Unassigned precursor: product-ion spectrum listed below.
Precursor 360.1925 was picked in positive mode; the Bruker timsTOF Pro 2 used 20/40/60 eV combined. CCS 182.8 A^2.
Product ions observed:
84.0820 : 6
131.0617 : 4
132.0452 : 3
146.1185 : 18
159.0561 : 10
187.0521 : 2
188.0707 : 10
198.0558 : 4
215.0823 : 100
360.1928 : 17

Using [M+H]+, the arithmetic 360.1925 - 1.0073 gives 359.1852 Da for M.
Mass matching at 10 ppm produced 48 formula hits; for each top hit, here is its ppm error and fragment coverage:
C10H27FN7O4P +1.7 ppm, 80%
C19H25N3O4 +2.0 ppm, 96%
C11H29N5O6S +3.8 ppm, 85%
C15H29F3NO3P +4.2 ppm, 81%
C17H22FN7O -4.9 ppm, 81%
Best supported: C19H25N3O4, mass error +2.0 ppm, RDBE 9.
Fragment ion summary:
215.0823 C12H11N2O2+, loss of C7H15NO2
198.0558 C12H8NO2+, loss of C7H18N2O2
159.0561 C9H7N2O+, loss of C10H19NO3
146.1185 C7H16NO2+, loss of C12H10N2O2
131.0617 C8H7N2+, loss of C11H19NO4
84.0820 C5H10N+, loss of C14H16N2O4; tetrahydropyridinium (piperidine type)
Substructures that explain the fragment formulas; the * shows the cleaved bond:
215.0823 *Cc1c[nH]nc1-c1ccc2c(c1)OCCO2
146.1185 *N1CCCC(OCCO)C1
84.0820 *C1CCCN(*)C1
Solution: 2-[(1-{[3-(2,3-dihydro-1,4-benzodioxin-6-yl)-1H-pyrazol-4-yl]methyl}piperidin-3-yl)oxy]ethan-1-ol (C19H25N3O4), SMILES OCCOC1CCCN(Cc2c[nH]nc2-c2ccc3c(c2)OCCO3)C1.
